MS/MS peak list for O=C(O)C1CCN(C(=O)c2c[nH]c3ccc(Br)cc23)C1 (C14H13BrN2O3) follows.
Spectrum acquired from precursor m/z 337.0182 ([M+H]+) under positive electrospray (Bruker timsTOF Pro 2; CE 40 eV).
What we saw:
221.955:999[C9H5BrNO+] 193.960:52[C8H5BrN+] 143.037:64[C9H5NO+] 116.071:59[C5H10NO2+] 98.060:81[C5H8NO+] 70.066:22[C4H8N+]
CCS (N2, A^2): 169.7
